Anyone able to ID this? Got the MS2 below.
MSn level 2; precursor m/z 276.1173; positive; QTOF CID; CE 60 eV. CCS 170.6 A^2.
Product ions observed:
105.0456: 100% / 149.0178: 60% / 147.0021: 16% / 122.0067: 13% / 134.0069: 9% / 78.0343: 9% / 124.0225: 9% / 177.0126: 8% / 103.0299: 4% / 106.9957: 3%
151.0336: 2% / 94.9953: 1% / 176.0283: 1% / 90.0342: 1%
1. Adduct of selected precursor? [M+H]+
2. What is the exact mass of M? 275.1092
3. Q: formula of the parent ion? C14H18N3OS+
4. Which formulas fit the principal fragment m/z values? 177.0126 C8H5N2OS+, 149.0178 C7H5N2S+, 147.0021 C7H3N2S+, 134.0069 C7H4NS+, 78.0343 C5H4N+
5. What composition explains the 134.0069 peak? C7H4NS+
6. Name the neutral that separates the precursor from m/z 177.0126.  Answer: C6H13N
7. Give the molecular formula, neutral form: C14H17N3OS
8. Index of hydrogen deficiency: 8
9. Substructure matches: amide, aniline nitrogen, pyridine, thiophene
10. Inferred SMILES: Nc1c(C(=O)NC2CCCCC2)sc2ncccc12
